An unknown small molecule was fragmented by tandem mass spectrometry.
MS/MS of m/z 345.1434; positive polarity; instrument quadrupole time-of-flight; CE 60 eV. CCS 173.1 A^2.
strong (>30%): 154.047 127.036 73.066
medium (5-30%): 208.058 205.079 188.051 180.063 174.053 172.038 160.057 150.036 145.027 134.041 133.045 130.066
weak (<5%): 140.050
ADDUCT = [M+H]+
FORMULA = C16H19F3N2O3
SMILES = O(C)C(C)(C)C(=O)NC1CCN(c2ccccc2C(F)(F)F)C1=O
NAME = 2-methoxy-2-methyl-N-{2-oxo-1-[2-(trifluoromethyl)phenyl]pyrrolidin-3-yl}propanamide
